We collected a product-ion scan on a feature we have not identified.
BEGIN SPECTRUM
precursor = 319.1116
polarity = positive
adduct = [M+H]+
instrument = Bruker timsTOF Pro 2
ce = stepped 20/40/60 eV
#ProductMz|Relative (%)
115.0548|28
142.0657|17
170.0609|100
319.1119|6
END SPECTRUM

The [M+H]+ assignment implies a neutral mass of 319.1116 - 1.0073 = 318.1043 Da.
Formula: C16H18N2O3S, +1.6 ppm, RDBE 9 (one of 64 candidates at 10 ppm).
Candidate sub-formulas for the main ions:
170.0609 C11H8NO+, loss of C5H11NO2S
142.0657 C10H8N+, loss of C6H11NO3S
Fragments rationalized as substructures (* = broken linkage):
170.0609 *C(=O)c1c[nH]cc1-c1ccccc1
142.0657 *c1c[nH]cc1-c1ccccc1
Solution: 3-(3-methanesulfonylpyrrolidine-1-carbonyl)-4-phenyl-1H-pyrrole (C16H18N2O3S), SMILES CS(=O)(=O)C1CCN(C(=O)c2c[nH]cc2-c2ccccc2)C1.
